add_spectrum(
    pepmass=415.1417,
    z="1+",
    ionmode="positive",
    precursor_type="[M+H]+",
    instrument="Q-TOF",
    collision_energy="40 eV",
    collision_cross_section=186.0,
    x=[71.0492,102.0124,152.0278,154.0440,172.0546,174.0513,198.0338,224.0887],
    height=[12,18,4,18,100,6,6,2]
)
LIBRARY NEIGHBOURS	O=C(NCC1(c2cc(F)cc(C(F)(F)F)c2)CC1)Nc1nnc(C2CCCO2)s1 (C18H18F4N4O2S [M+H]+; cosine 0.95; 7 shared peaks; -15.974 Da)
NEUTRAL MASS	414.1337
FORMULA	C18H21F3N4O2S
SMILES	FC(F)(F)c1ccc(C(C)(C)CNC(=O)Nc2nnc(C3CCCO3)s2)cc1
